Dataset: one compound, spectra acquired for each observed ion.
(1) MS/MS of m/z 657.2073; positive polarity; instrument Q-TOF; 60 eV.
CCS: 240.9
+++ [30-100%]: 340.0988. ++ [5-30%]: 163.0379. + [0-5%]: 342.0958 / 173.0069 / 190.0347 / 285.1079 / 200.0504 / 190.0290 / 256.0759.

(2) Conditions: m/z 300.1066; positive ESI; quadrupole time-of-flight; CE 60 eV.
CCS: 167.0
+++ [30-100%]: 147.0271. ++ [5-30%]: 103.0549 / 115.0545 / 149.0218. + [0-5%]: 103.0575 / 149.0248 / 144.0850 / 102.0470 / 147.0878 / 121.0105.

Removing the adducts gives 317.1090 from 657.2073 as [2M+Na]+, 317.1099 from 300.1066 as [M+H-H2O]+.
FORMULA	C17H19NO3S
FRAGMENTS	from the [M+H-H2O]+ precursor, 147.0271 C9H7S+
SMILES	CN(Cc1csc2ccccc12)C(=O)C1CCC(C(=O)O)C1
